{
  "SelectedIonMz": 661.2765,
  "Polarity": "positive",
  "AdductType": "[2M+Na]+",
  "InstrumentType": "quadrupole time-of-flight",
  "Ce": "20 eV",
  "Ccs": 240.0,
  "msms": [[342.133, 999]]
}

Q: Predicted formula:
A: C18H17N5O
